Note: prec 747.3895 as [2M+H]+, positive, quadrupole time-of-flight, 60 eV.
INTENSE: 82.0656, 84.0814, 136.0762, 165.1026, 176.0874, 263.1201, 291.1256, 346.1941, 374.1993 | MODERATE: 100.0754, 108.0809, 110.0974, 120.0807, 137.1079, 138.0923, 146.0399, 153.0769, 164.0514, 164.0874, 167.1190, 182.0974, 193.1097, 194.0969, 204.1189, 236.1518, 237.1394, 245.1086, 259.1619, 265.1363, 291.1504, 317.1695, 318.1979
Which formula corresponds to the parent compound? C19H24FN5O2. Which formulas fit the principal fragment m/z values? 291.1256 C14H16FN4O2+, 176.0874 C11H11FN+, 84.0814 C5H10N+. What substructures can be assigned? amide, secondary amine, benzene ring, piperidine, morpholine, aryl fluoride. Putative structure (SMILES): Cc1c(C(=O)N2CCOC(c3ccccc3F)C2)nnn1C1CCNCC1.
